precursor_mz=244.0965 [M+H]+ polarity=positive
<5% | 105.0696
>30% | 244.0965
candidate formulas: C14H13NO3 (-1.3 ppm), C9H14ClN5O (+2.2 ppm), C8H14N5O2P (+2.9 ppm), C9H13F4NO2 (+4.0 ppm); 9 CHNOPSFCl formulas within 5 ppm
formula: C14H13NO3
groups: carboxylic acid; benzene ring; pyridine
smiles: Cc1ccc(-n2cc(C(=O)O)ccc2=O)cc1C
instrument: Orbitrap ID-X
collision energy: NCE 20%
